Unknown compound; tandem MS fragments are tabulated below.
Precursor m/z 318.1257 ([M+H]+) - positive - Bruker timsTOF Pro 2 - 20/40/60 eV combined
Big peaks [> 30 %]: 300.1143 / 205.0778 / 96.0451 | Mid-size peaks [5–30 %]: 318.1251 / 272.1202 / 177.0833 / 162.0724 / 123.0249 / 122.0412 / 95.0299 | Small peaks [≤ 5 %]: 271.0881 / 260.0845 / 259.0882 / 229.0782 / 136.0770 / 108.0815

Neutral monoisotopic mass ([M+H]+): 318.1257 - 1.0073 = 317.1184 Da
formula_candidates=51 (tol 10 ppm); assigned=C16H16FN3O3; error=+2.7 ppm; rdbe=10
Identify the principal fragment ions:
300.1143 C16H15FN3O2+, loss of water (H2O)
272.1202 C15H15FN3O+, loss of CH2O2
260.0845 C13H11FN3O2+, loss of C3H6O
205.0778 C11H10FN2O+, loss of C5H7NO2
177.0833 C10H10FN2+, loss of C6H7NO3
95.0299 C6H4F+, loss of C10H13N3O3
Candidate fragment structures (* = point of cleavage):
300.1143 *C(C=C)C(=O)N1CC(C)(c2nnc(-c3cccc(F)c3)o2)C1
260.0845 *C(=O)N1CC(C)(c2nnc(-c3cccc(F)c3)o2)C1
95.0299 *c1cccc(F)c1
Hence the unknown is C=CC(O)C(=O)N1CC(C)(c2nnc(-c3cccc(F)c3)o2)C1, corresponding to C16H16FN3O3.
